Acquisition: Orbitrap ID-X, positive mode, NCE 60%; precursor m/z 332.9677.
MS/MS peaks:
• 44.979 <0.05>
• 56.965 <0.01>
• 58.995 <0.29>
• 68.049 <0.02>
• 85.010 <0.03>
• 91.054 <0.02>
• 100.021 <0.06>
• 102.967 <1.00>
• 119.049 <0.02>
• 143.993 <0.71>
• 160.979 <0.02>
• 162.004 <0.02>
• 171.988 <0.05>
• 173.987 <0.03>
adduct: [M+H]+
formula: C12H10Cl2N2OS2
smiles: Cc1csc(SCC(=O)Nc2c(Cl)cccc2Cl)n1
